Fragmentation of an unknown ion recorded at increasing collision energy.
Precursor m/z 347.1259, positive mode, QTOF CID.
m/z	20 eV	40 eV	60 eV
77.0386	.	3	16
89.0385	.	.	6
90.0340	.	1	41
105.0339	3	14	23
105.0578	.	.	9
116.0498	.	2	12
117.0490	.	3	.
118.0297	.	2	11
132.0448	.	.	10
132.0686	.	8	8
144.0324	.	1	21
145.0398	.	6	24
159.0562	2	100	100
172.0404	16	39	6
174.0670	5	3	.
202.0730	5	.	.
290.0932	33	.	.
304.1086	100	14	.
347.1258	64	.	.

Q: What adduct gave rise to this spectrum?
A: [M+H]+
Q: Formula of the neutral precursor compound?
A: C18H14N6O2
Q: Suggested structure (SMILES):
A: Cn1nnnc1-c1cccc(NC(=O)c2cc(-c3ccccc3)on2)c1
Q: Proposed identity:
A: N-[3-(1-methyl-1H-1,2,3,4-tetrazol-5-yl)phenyl]-5-phenyl-1,2-oxazole-3-carboxamide
